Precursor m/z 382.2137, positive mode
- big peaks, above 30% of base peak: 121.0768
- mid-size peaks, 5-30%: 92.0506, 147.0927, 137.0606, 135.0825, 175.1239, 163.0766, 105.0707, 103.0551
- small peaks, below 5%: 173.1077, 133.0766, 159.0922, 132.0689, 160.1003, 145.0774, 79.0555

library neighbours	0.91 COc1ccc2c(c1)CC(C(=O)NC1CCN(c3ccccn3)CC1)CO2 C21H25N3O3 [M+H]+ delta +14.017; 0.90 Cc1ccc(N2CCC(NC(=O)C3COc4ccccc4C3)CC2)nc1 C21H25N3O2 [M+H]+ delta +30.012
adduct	[M+H]+
formula	C22H27N3O3
groups	amide; methoxy; benzene ring; pyridine; piperidine
smiles	COc1ccc2c(c1)OCC(C(=O)NC1CCN(c3cccc(C)n3)CC1)C2
instrument	Bruker timsTOF Pro 2
collision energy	60 eV
ccs	184.2
